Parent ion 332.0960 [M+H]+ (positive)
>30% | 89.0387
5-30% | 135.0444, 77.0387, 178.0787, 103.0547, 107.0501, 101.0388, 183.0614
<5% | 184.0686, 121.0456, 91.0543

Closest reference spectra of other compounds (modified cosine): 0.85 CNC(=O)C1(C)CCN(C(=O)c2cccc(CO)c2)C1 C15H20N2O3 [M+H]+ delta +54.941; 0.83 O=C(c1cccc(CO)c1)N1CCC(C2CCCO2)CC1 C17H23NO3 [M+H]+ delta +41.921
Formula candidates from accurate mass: C17H17NO4S (+2.7 ppm), C14H16ClF2N3O2 (-3.6 ppm), C15H14FN5OS (-4.8 ppm), C12H17F4NO3S (+6.6 ppm); 68 CHNOPSFCl formulas within 10 ppm
Candidate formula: C17H17NO4S
Formula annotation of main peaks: 135.0444 C8H7O2+; 107.0501 C7H7O+; 103.0547 C8H7+; 89.0387 C7H5+; 77.0387 C6H5+
Anything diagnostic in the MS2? 91.0543 = benzyl/tropylium; 77.0387 = phenyl
RDB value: 10
Contained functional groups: amide; sulfone; alcohol; benzene ring
Report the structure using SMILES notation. CN(C(=O)c1cccc(CO)c1)C1CS(=O)(=O)c2ccccc21
What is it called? N-(1,1-dioxo-2,3-dihydro-1lambda6-benzothiophen-3-yl)-3-(hydroxymethyl)-N-methylbenzamide
Instrument: Bruker timsTOF Pro 2
CE: 60 eV
Collision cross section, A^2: 174.7
